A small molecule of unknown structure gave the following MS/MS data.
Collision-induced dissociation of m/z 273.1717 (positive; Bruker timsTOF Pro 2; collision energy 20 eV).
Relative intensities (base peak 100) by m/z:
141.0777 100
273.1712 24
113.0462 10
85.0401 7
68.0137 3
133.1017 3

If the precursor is [M+H]+, then M = 273.1717 - 1.0073 = 272.1644 Da.
Within 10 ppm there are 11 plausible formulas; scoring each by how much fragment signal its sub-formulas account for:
C12H21FN4O2 -1.6 ppm, 100%
C15H20N4O +2.6 ppm, 100%
C13H25N2O2P -3.5 ppm, 10%
C14H25ClN2O -4.1 ppm, 8%
C12H24N4OS -9.8 ppm, 100%
Rather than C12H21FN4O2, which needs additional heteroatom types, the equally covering C15H20N4O is selected (+2.6 ppm, RDBE 8).
Here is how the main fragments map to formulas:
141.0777 C5H9N4O+, loss of C10H12
113.0462 C3H5N4O+, loss of C12H16
Correct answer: CCn1nncc1C(=O)NC(C)(C)c1cccc(C)c1 with formula C15H20N4O
Other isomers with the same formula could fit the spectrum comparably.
